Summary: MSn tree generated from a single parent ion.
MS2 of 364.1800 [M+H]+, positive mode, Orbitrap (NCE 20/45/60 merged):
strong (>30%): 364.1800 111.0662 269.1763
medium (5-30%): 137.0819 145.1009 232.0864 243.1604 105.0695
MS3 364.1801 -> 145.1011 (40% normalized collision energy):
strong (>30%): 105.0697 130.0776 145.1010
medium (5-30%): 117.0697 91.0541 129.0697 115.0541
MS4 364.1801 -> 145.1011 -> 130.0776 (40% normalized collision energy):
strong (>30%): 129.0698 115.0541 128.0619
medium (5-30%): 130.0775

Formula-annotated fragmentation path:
C17H26N5O2S+ -(C6H13N5O2S)-> C11H13+ -(CH3)-> C10H10+
Formula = C17H25N5O2S
Smiles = Cc1ccc(C2CCN(c3nnc(C(C)NS(C)(=O)=O)n3C)C2)cc1
